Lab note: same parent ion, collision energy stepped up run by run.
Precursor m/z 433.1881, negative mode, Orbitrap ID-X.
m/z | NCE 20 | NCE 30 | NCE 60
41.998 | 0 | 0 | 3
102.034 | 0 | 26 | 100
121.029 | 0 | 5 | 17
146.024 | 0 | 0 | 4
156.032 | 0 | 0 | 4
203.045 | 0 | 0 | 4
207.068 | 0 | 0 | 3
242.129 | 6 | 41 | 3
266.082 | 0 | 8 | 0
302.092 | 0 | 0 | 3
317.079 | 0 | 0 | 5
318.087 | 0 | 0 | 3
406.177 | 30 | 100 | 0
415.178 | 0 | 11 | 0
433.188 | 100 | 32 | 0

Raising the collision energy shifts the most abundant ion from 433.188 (C24H25N4O4-) to 102.034 (C7H4N-).
Question: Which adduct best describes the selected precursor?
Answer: [M-H]-
Question: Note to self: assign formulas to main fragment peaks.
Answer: 415.178 C24H23N4O3-, 406.177 C23H24N3O4-, 242.129 C14H16N3O-, 121.029 C7H5O2-, 102.034 C7H4N-
Question: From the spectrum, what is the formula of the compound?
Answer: C24H26N4O4
Question: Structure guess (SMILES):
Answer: COC(=O)c1ccc(C(=O)NCc2nn(CCN3CCCC3)c(=O)c3ccccc23)cc1
